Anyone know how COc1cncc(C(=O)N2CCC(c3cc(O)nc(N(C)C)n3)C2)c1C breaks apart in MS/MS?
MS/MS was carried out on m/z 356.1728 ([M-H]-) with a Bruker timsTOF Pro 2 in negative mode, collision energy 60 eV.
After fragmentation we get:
strong (>30%): 205.1104 [C10H13N4O-]
medium (5-30%): 107.0377 161.0358 [C8H5N2O2-] 162.0664 [C8H8N3O-] 164.0830 [C8H10N3O-] 178.0982 [C9H12N3O-] 189.0779 [C9H9N4O-] 190.0847 191.0935 [C9H11N4O-] 207.1248 [C10H15N4O-]
weak (<5%): 135.0546 [C7H7N2O-] 203.0933 [C10H11N4O-]
Collision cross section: 185.9
